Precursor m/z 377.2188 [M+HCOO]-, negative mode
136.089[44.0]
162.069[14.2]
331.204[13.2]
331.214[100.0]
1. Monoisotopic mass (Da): 332.2212
2. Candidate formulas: C18H28N4O2 (-1.9 ppm), C16H27F3N4 (+5.5 ppm), C14H24N10 (+6.2 ppm); 14 CHNOPSFCl formulas within 10 ppm
3. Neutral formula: C18H28N4O2
4. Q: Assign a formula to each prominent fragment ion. 331.214 C18H27N4O2-; 162.069 C8H8N3O-; 136.089 C7H10N3-
5. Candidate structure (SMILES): O=C(NC1CCc2[nH]ncc2C1)NC1CCOC2(CCCCC2)C1
6. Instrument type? Bruker timsTOF Pro 2
7. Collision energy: 40 eV
8. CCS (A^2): 199.5
